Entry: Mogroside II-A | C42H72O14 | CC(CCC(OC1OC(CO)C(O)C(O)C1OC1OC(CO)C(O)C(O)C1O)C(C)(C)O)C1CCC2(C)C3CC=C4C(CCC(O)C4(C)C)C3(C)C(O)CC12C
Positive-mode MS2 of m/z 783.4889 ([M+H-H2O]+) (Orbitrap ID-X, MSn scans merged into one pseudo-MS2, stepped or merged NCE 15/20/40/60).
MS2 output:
85.028 764
93.070 182
95.085 192
105.070 187
107.085 222
119.085 218
121.101 191
127.039 159
133.101 210
145.050 791
163.060 486
207.174 173
325.113 412
423.363 830
441.373 999
459.385 229
